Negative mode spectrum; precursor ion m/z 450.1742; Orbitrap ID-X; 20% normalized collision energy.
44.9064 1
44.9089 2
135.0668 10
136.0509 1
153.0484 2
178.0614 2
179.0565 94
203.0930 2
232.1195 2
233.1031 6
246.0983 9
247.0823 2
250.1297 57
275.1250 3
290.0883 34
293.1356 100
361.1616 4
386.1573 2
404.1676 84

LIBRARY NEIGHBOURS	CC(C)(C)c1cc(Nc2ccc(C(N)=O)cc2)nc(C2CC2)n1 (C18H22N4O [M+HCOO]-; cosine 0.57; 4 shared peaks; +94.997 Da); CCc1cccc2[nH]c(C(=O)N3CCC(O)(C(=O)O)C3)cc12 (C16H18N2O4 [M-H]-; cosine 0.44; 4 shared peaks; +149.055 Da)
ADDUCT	[M+HCOO]-
FORMULA	C17H23N7O5
PRECURSOR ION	C18H24N7O7-
NEUTRAL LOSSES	CH2O2 (formic acid from the adduct) to 404.1676
CLASS	Carboxylic acids and derivatives / Amino acids, peptides, and analogues
NAME	Taltirelin
SMILES	CN1C(=O)CC(C(=O)NC(Cc2cnc[nH]2)C(=O)N2CCCC2C(N)=O)NC1=O
